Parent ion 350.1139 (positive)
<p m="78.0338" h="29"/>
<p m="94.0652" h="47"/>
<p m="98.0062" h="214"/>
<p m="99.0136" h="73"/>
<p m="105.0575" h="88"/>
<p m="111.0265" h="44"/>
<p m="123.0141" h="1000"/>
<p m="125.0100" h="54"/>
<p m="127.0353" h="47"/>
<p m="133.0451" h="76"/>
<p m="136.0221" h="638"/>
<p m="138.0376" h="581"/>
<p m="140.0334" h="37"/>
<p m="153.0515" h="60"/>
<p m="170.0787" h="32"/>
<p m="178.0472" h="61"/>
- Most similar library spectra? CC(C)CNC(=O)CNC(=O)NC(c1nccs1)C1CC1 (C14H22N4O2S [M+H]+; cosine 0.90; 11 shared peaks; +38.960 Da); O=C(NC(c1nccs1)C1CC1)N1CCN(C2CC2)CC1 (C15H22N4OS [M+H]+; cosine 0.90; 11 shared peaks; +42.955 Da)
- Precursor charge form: [M+H]+
- Candidate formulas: C17H17F2N3OS (+1.7 ppm), C13H21Cl2N5O2 (-1.7 ppm), C14H15F4N3O3 (+4.8 ppm), C13H26Cl2FNO2S (+6.0 ppm), C8H21Cl2N7O4 (+9.8 ppm); 88 CHNOPSFCl formulas within 10 ppm
- Which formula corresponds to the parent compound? C17H17F2N3OS
- Main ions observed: 178.0472 C10H6F2N+, 153.0515 C9H7F2+, 138.0376 C7H8NS+, 133.0451 C9H6F+, 127.0353 C7H5F2+, 123.0141 C6H5NS+, 99.0136 C4H5NS+, 98.0062 C4H4NS+
- functional_groups: urea; benzene ring; thiazole; aryl fluoride
- Can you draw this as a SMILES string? C(=O)(NC(c1nccs1)C1CC1)N1CCc2c(F)ccc(F)c2C1
- Proposed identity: N-[cyclopropyl(1,3-thiazol-2-yl)methyl]-5,8-difluoro-1,2,3,4-tetrahydroisoquinoline-2-carboxamide
- Instrument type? Bruker timsTOF Pro 2
- Which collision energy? 60 eV
- CCS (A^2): 178.9
